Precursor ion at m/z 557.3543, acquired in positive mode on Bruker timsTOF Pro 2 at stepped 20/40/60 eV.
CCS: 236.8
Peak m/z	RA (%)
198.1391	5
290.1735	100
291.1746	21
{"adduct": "[2M+Na]+", "formula": "C15H25NO3", "smiles": "CC1(C)CN(C(=O)C2(C3CC3)CCOCC2)CC1O"}
